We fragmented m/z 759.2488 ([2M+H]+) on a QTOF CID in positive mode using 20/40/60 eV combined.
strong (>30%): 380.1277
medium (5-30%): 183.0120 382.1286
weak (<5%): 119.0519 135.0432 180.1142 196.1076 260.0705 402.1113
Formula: C17H21N3O5S
Fragments: 380.1277 C17H22N3O5S+
Smiles: CC(C)c1nnc(C2CN(S(=O)(=O)c3ccc4c(c3)CCO4)CCO2)o1
Name: 4-(2,3-dihydro-1-benzofuran-5-sulfonyl)-2-[5-(propan-2-yl)-1,3,4-oxadiazol-2-yl]morpholine
